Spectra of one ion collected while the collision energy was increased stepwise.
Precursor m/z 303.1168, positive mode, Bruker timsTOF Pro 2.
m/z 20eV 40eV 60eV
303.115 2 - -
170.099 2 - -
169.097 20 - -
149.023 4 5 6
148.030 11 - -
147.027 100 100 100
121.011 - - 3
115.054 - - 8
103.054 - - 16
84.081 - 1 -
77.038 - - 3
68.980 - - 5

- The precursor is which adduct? [M+H]+
- Which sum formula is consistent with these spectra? C16H18N2O2S
- Report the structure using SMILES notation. CN1CC(C(=O)N(C)Cc2csc3ccccc23)CC1=O
